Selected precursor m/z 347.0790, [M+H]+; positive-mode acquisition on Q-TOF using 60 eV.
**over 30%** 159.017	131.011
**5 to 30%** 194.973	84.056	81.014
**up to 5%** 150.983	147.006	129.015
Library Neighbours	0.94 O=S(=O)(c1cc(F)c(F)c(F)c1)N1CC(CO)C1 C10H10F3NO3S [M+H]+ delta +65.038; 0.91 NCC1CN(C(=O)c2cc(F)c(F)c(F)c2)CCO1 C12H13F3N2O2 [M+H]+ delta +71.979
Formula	C13H13F3N4O2S
Precursor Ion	C13H14F3N4O2S+
Fragments	194.973 C6H2F3O2S+, 150.983 C5H2F3S+, 131.011 C6H2F3+, 84.056 C3H6N3+
Smiles	Cn1cnnc1C1CCCN1S(=O)(=O)c1cc(F)c(F)c(F)c1
